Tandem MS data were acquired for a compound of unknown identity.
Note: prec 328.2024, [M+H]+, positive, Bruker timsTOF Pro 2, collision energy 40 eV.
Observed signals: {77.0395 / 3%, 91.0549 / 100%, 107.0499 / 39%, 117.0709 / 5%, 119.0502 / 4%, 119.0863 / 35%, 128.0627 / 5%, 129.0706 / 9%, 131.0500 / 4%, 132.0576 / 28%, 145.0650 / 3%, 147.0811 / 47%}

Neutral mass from [M+H]+: 328.2024 - 1.0073 = 327.1951 Da.
How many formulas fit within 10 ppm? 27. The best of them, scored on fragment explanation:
C19H25N3O2 +1.4 ppm, 96%
C16H26FN3O3 -2.1 ppm, 93%
C17H30NO3P -3.7 ppm, 93%
C12H22FN9O +6.1 ppm, 98%
C16H29N3O2S -8.9 ppm, 90%
Rather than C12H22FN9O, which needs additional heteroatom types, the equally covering C19H25N3O2 is selected (+1.4 ppm, RDBE 9).
Interpretation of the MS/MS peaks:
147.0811 C10H11O+, loss of C9H15N3O
132.0576 C7H6N3+, loss of C12H20O2
129.0706 C10H9+, loss of C9H17N3O2
128.0627 C10H8+, loss of C9H18N3O2
119.0863 C9H11+, loss of C10H15N3O2
119.0502 C8H7O+, loss of C11H19N3O
117.0709 C9H9+, loss of C10H17N3O2
107.0499 C7H7O+, loss of C12H19N3O
91.0549 C7H7+, loss of C12H19N3O2; benzyl/tropylium
Proposed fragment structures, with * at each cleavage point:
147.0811 *Cc1ccccc1OC1CC1
107.0499 *Cc1ccccc1O*
91.0549 *Cc1ccccc1*
What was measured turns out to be Cc1nnc(C2CCCN(Cc3ccccc3OC3CC3)C2C)o1, i.e. C19H25N3O2.
